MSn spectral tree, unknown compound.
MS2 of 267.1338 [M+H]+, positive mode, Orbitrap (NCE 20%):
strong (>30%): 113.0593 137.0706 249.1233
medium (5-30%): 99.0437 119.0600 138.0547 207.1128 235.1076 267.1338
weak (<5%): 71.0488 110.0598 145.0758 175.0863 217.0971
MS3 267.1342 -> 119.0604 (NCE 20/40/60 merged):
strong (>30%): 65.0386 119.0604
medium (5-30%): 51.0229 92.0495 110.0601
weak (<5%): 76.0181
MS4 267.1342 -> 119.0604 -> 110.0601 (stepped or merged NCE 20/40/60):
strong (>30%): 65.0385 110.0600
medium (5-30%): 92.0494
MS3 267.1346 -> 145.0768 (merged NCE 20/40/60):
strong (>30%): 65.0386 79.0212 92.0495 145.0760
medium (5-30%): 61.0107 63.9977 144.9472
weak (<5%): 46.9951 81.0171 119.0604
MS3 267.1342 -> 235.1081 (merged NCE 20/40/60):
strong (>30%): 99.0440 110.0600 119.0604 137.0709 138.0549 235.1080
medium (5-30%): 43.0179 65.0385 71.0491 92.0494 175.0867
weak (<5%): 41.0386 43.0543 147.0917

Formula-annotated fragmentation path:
C13H19N2O4+ -(C6H12O4)-> C7H7N2+
C13H19N2O4+ -(C4H10O4)-> C9H9N2+
C13H19N2O4+ -(CH4O)-> C12H15N2O3+
Formula: C13H18N2O4
Smiles: COCC(C)(CC(=O)O)NC(=O)c1cccc(C)n1
